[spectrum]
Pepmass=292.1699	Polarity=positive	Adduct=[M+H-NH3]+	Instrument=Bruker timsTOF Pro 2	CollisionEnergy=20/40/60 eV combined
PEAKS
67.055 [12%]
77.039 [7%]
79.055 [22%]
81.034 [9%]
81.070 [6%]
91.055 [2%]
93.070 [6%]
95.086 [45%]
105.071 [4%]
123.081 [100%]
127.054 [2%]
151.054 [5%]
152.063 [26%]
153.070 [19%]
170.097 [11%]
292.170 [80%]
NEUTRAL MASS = 308.1889
PRECURSOR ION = C20H22NO+
FRAGMENTS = 152.063 C12H8+, 123.081 C8H11O+, 95.086 C7H11+
DIAGNOSTIC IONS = 77.039 = phenyl
FORMULA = C20H24N2O
RDBE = 10
GROUPS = amide, primary amine, benzene ring
SMILES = NCC(NC(=O)C1C2CCCCC21)c1ccc2ccccc2c1
